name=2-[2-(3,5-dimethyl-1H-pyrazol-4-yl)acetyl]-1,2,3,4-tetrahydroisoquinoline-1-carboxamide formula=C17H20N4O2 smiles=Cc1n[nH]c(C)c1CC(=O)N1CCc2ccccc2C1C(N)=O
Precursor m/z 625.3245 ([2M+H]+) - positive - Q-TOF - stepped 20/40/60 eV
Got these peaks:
132.0812	999
313.1663	966
268.1442	838
296.1394	465
109.0766	63
625.3263	21
CCS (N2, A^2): 250.1
